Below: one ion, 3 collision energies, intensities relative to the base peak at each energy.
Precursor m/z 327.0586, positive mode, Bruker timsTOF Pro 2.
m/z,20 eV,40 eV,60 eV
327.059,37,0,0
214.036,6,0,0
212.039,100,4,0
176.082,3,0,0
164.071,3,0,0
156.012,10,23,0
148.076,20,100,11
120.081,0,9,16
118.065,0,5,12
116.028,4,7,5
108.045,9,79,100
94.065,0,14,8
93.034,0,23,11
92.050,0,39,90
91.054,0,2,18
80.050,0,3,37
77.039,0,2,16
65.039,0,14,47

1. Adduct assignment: [M+H]+
2. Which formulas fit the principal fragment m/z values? 212.039 C9H10NO3S+; 156.012 C6H6NO2S+; 148.076 C9H10NO+; 120.081 C8H10N+; 118.065 C8H8N+; 94.065 C6H8N+; 92.050 C6H6N+; 77.039 C6H5+
3. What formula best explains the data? C12H14N4O3S2
4. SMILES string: c1(NS(=O)(=O)c2ccc(NC(=O)CC)cc2)nnc(C)s1
